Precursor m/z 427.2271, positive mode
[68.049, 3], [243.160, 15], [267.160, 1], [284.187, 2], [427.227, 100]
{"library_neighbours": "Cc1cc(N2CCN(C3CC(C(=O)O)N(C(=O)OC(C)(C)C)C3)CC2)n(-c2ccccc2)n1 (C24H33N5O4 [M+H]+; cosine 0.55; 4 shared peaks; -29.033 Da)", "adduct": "[M+H]+", "formula": "C22H30N6OS", "precursor_ion": "C22H31N6OS+", "fragments": "243.160 C14H19N4+; 68.049 C4H6N+", "class": "Amino acids, peptides, and analogues", "smiles": "Cc1cc(N2CCN(C3CNC(C(=O)N4CCSC4)C3)CC2)n(-c2ccccc2)n1", "name": "Teneligliptin", "instrument": "Orbitrap ID-X", "collision_energy": "NCE 20%"}
